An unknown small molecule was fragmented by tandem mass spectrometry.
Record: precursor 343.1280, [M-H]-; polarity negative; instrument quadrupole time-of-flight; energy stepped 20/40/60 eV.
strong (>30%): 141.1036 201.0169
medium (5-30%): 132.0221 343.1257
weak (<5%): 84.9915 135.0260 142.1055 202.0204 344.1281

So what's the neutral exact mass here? 344.1348
For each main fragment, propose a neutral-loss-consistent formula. 201.0169 C9H4F3O2-, 141.1036 C7H13N2O-, 132.0221 C8H4O2-, 84.9915 CF3O-
Best-fit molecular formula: C16H19F3N2O3
Equivalents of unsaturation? 7
Please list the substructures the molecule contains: amide; benzene ring; piperidine; trifluoromethyl
Annotation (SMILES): CC1CCC(C(N)=O)CN1C(=O)Cc1ccc(OC(F)(F)F)cc1
